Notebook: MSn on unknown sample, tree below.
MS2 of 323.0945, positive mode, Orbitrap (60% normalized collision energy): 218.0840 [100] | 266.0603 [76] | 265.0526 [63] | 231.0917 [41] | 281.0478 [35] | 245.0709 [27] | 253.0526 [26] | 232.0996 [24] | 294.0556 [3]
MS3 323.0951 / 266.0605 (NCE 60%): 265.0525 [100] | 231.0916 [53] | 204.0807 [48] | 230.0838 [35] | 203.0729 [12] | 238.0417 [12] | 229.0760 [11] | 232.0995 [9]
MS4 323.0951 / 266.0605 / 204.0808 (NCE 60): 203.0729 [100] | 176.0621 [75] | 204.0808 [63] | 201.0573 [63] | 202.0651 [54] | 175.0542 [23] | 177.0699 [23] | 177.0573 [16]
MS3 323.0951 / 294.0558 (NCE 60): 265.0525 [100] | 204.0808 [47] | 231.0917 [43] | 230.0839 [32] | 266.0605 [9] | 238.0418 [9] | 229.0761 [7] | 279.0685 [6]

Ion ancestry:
C19H16ClN2O+, minus C2H5 gives C17H11ClN2O+
Ion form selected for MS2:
[M+H-H2O]+
Anyone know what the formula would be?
C19H17ClN2O2
Please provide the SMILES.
c1cccc2c(C3(O)C(=O)N(CCC)c4ccc(Cl)cc43)c[nH]c12
